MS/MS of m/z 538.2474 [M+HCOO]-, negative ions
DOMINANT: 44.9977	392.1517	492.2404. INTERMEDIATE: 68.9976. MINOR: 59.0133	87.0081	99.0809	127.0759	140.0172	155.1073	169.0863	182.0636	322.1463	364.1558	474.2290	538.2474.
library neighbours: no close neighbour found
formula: C26H39NO6S
neutral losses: CH2O2 (formic acid from the adduct) to 492.2404
diagnostic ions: 59.0133 = acetate or sugar cross-ring ion
class: Phenylpropanoids and polyketides > Macrolides and analogues > Epothilones and analogues
smiles: C1(O)C(C)CCCC2OC2CC(C(C)=Cc2csc(C)n2)OC(=O)CC(O)C(C)(C)C(=O)C1C
name: Epothilone A
main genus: Sorangium
instrument: Orbitrap ID-X
collision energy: NCE 20
